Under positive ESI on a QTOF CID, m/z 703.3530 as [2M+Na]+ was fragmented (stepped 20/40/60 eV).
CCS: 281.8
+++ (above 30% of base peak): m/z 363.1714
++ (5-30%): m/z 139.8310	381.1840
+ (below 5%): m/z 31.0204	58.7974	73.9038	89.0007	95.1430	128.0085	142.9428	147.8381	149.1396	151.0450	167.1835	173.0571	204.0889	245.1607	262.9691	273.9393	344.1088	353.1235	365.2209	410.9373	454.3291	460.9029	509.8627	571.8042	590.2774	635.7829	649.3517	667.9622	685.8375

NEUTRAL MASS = 340.1821
FORMULA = C17H28N2O3S
FRAGMENTS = 363.1714 C17H28N2NaO3S+; 89.0007 C4H2NaO+
SMILES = N1(CC(C)C)CCOC(CNS(=O)(=O)c2ccc(C)c(C)c2)C1
